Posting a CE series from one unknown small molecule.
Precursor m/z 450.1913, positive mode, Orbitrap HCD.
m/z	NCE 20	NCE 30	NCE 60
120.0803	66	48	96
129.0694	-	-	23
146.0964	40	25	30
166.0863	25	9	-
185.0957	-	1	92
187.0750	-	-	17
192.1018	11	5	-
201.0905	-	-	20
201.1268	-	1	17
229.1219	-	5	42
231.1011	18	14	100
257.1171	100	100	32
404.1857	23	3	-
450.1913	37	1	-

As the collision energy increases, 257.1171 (C16H17O3+) gives way to 231.1011 (C14H15O3+) as the dominant ion.
ADDUCT: [M+H]+
FORMULA: C26H27NO6
CLASS: Amino acids, peptides, and analogues
SMILES: Cc1c(OC(C)C(=O)NC(Cc2ccccc2)C(=O)O)ccc2c3c(c(=O)oc12)CCCC3
